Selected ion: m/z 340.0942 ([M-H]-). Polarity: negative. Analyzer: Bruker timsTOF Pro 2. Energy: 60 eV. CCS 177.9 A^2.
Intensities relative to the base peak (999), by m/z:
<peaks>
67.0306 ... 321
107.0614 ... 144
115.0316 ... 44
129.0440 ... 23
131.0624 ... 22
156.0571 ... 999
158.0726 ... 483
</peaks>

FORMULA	C15H17F2N3O2S
GROUPS	aniline nitrogen; sulfonamide; benzene ring; imidazole
SMILES	c1cncn1-c1cccc(NS(=O)(=O)CC2CCC(F)(F)C2)c1
